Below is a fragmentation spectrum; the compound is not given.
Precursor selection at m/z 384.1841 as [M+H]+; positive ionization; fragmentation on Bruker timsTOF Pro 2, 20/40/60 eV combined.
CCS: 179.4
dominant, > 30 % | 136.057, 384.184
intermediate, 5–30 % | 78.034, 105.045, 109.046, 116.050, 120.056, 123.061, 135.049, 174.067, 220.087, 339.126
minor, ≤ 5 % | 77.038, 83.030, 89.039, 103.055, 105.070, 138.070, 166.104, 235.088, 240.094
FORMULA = C20H22FN5O2
SMILES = CN(C)Cc1cc(CNC(=O)CCc2nc(-c3ccccn3)no2)ccc1F
